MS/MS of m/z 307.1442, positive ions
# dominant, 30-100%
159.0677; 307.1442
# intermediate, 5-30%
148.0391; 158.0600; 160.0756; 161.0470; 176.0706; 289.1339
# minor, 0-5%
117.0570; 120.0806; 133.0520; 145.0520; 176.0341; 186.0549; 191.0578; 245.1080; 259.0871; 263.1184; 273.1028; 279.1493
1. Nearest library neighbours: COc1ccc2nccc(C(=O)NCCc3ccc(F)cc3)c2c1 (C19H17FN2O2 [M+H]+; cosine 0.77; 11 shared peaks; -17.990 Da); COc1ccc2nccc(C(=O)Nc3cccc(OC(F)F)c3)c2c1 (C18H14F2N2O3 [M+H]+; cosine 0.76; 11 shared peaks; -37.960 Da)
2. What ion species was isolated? [M+H]+
3. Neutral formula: C19H18N2O2
4. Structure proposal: CCc1ccccc1NC(=O)c1ccnc2ccc(OC)cc12
5. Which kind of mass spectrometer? Orbitrap ID-X
6. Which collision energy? stepped or merged NCE 20/45/60
